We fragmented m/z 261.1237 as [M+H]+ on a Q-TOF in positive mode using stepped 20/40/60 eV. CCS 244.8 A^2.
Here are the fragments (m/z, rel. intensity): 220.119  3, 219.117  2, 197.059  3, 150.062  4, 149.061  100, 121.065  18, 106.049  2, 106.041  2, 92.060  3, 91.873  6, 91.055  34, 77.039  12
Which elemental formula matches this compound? C14H16N2O3. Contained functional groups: amide, methoxy, benzene ring. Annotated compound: N-(3,5-dimethyl-1,2-oxazol-4-yl)-3-methoxy-4-methylbenzamide. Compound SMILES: COc1cc(C(=O)Nc2c(C)noc2C)ccc1C.
